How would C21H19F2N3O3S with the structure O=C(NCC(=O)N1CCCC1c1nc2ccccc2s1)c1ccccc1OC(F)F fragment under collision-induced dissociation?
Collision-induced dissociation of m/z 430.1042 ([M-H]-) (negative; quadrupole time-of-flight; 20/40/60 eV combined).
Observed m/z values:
93.035 (55), 104.050 (33, C7H6N-), 124.024 (102), 134.007 (140, C7H4NS-), 176.035 (38), 260.087 (225), 380.108 (999, C20H18N3O3S-), 430.104 (148, C21H18F2N3O3S-)
Collision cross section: 197.9
